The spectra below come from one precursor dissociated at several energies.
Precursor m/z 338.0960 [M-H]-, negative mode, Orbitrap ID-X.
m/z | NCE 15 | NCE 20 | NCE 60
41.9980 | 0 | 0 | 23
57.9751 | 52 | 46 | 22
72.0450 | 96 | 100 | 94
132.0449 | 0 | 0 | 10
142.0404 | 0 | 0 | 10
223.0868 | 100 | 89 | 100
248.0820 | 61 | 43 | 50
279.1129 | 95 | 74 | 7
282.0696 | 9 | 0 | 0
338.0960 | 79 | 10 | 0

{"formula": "C18H17N3O2S", "smiles": "CCC(=O)NC(=S)Nc1ccc(-c2nc3cc(C)ccc3o2)cc1"}
